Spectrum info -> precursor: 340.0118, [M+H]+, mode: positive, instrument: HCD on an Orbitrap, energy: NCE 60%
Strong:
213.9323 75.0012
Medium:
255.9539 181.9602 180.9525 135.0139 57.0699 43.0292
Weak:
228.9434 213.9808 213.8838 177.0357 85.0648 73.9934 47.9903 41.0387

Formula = C13H14BrN3OS
Smiles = CC(C)CC(=O)Nc1nc(-c2ccc(Br)cc2)ns1
Name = N-[3-(4-bromophenyl)-1,2,4-thiadiazol-5-yl]-3-methylbutanamide
